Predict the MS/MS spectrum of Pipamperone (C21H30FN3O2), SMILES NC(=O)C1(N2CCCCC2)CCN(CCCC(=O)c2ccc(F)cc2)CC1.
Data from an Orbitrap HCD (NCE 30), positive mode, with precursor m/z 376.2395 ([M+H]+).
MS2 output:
Ion m/z|I(rel)|Annotation
165.071|1.00|C10H10FO+
98.060|0.67|C5H8NO+
291.150|0.66|C16H20FN2O2+
376.239|0.09|C21H31FN3O2+
331.218|0.08|C20H28FN2O+
262.123|0.08|C15H17FNO2+
194.098|0.08|C11H13FNO+
138.128|0.04|C9H16N+
